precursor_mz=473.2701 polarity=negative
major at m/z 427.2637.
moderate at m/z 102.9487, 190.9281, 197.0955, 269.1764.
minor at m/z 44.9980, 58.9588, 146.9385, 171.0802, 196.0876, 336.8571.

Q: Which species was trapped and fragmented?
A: [M+HCOO]-
Q: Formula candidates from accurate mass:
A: C23H36N6S (-0.7 ppm), C22H40N2O4S (+2.4 ppm), C23H33FN6O (+4.5 ppm); 34 CHNOPSFCl formulas within 5 ppm
Q: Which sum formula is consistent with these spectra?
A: C23H36N6S
Q: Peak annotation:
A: 427.2637 C23H35N6S-, 171.0802 C10H9N3-
Q: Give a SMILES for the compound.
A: CCN(CC)CCNC(=S)Nc1ccc2nc(N3CCN(CC)CC3)cc(C)c2c1
Q: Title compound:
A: D-I03
Q: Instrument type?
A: Orbitrap ID-X, MSn scans merged into one pseudo-MS2
Q: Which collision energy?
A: merged NCE 15/20/40/60
